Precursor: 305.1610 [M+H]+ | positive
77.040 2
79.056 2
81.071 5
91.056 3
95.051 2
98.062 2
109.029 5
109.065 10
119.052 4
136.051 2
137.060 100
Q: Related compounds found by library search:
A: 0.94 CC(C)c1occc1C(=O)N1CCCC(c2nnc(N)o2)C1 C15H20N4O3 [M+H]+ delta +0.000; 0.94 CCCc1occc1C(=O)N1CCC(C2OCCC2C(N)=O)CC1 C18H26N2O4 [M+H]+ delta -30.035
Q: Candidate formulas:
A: C15H20N4O3 (+0.6 ppm), C12H21FN4O4 (-3.2 ppm), C13H25N2O4P (-4.8 ppm), C10H20F4N4O2 (+4.9 ppm); 21 CHNOPSFCl formulas within 10 ppm
Q: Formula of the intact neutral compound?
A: C15H20N4O3
Q: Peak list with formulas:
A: 137.060 C8H9O2+, 109.065 C7H9O+, 109.029 C6H5O2+, 81.071 C6H9+
Q: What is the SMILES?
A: CC(C)c1occc1C(=O)N1CCC(O)(Cn2ccnn2)C1
Q: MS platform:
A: Bruker timsTOF Pro 2
Q: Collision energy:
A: 40 eV
Q: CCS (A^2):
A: 168.0
